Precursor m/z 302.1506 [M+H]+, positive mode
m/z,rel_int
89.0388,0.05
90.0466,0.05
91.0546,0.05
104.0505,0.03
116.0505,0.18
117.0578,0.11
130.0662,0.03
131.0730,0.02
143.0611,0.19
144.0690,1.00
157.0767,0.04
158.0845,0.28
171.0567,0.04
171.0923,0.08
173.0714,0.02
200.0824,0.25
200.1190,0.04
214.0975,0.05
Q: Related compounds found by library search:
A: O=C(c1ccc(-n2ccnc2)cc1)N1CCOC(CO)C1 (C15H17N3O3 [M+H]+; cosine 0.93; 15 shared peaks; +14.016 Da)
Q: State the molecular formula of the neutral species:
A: C16H19N3O3
Q: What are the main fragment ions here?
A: 200.0824 C11H10N3O+, 144.0690 C9H8N2+, 143.0611 C9H7N2+, 117.0578 C8H7N+, 116.0505 C8H6N+
Q: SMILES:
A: COCC1CN(C(=O)c2ccc(-n3ccnc3)cc2)CCO1
Q: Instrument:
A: Bruker timsTOF Pro 2
Q: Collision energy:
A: 60 eV
Q: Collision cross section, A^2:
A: 181.4
